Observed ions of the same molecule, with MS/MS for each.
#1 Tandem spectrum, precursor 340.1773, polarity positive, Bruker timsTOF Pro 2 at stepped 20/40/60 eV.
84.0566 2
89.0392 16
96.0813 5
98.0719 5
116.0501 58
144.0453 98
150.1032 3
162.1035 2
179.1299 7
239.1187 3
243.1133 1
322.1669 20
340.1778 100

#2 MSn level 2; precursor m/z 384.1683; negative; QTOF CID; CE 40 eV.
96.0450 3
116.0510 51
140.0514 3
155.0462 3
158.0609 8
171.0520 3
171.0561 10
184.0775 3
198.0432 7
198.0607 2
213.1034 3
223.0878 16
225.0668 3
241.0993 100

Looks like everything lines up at 339.1700 from 340.1773 as [M+H]+, 339.1701 from 384.1683 as [M+HCOO]- neutral.
1. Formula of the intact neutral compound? C18H21N5O2
2. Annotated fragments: from the [M+H]+ precursor, 322.1669 C18H20N5O+; 179.1299 C9H15N4+; 144.0453 C9H6NO+; 116.0501 C8H6N+; 89.0392 C7H5+
3. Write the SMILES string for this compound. Cc1cc(C#N)ccc1C(=O)N1CCCC(O)(Cc2nncn2C)C1
